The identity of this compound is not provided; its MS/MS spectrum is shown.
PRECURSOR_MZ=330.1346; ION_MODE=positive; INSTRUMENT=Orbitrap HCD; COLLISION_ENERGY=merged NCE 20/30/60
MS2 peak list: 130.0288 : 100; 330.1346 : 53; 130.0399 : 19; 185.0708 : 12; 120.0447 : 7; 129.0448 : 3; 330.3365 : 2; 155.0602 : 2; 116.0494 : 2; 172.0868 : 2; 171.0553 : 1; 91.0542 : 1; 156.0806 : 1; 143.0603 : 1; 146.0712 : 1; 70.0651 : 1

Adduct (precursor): [M+H]+
So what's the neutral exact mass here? 329.1277
Parent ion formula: C19H16N5O+
Which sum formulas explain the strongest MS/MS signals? 185.0708 C11H9N2O+; 130.0288 C8H4NO+; 120.0447 C7H6NO+
Give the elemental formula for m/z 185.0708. C11H9N2O+
Single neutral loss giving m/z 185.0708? C8H7N3
What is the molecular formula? C19H15N5O
How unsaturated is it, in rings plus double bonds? 15
functional_groups: amide, nitrile, benzene ring
Can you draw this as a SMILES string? N#Cc1cccc(C(=O)N2CC(n3cc(-c4ccccc4)nn3)C2)c1
